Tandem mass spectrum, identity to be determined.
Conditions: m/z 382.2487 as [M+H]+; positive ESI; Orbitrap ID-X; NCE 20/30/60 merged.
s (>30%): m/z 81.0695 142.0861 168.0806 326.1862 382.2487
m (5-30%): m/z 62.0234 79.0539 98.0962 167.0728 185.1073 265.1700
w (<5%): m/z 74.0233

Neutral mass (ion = [M+H]+): 382.2487 - 1.0073 = 381.2414 Da.
Mass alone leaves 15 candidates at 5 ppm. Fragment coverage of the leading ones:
C13H29F2N9O2 +0.5 ppm, 71%
C23H31N3O2 -0.5 ppm, 100%
C14H33FN7O2P -0.8 ppm, 76%
C15H35N5O4S +1.2 ppm, 69%
C20H32FN3O3 -3.5 ppm, 51%
Highest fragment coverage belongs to C23H31N3O2, which deviates by -0.5 ppm and has RDBE 10.
Explained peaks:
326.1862 C19H24N3O2+, loss of butene (C4H8)
185.1073 C12H13N2+, loss of C11H19NO2
168.0806 C12H10N+, loss of C11H22N2O2
167.0728 C12H9N+, loss of C11H23N2O2
142.0861 C7H12NO2+, loss of C16H20N2
81.0695 C6H9+, loss of C17H23N3O2
62.0234 CH4NO2+, loss of C22H28N2
Rough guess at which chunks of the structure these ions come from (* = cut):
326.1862 *OC(=O)NC1CCC(NCc2cccc(-c3ccncc3)c2)CC1
185.1073 *NCc1cccc(-c2ccncc2)c1
168.0806 *Cc1cccc(-c2ccncc2)c1
167.0728 *Cc1cccc(-c2ccncc2)c1
Identified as tert-Butyl ((1r,4r)-4-((3-(pyridin-4-yl)benzyl)amino)cyclohexyl)carbamate (C23H31N3O2); SMILES: CC(C)(C)OC(=O)NC1CCC(NCc2cccc(-c3ccncc3)c2)CC1
